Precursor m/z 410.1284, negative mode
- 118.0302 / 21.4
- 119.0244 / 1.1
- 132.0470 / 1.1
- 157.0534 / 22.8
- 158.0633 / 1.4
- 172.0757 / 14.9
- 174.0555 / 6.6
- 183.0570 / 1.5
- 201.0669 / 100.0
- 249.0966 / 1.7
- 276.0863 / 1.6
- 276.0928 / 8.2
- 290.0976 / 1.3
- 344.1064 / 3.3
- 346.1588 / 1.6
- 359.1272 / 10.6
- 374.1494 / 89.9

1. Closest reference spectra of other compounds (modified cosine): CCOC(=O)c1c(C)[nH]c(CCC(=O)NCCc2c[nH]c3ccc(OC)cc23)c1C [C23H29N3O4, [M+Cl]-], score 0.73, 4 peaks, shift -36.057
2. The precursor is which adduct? [M+Cl]-
3. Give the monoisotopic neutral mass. 375.1583
4. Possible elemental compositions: C22H21N3O3 (+1.9 ppm), C14H31ClNO6P (+3.3 ppm), C20H18FN7 (-4.7 ppm), C18H17N9O (+9.0 ppm); 85 CHNOPSFCl formulas within 10 ppm
5. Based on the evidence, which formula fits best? C22H21N3O3
6. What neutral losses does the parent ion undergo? ClH (hydrogen chloride) to 374.1494
7. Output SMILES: COc1ccc2nc(C)c(C(=O)Nc3cccc(C(=O)NC4CC4)c3)cc2c1
8. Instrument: Bruker timsTOF Pro 2
9. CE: 40 eV
10. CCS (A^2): 271.9
